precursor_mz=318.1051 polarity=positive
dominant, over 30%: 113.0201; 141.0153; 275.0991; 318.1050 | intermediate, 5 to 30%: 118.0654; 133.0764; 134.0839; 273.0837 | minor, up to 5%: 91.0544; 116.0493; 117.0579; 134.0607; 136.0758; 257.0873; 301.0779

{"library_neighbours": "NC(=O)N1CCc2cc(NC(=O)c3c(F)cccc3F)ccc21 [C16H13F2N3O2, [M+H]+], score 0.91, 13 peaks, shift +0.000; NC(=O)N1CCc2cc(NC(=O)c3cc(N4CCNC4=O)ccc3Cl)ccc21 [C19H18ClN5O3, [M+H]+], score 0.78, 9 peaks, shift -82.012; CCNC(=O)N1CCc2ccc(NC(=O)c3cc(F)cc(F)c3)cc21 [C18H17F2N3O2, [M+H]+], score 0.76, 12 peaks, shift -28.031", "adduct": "[M+H]+", "formula": "C16H13F2N3O2", "groups": "amide; urea; benzene ring; aryl fluoride", "smiles": "NC(=O)N1CCc2cc(NC(=O)c3ccc(F)c(F)c3)ccc21", "name": "5-(3,4-difluorobenzamido)-2,3-dihydro-1H-indole-1-carboxamide", "instrument": "Bruker timsTOF Pro 2", "collision_energy": "stepped 20/40/60 eV", "ccs": "178.3"}
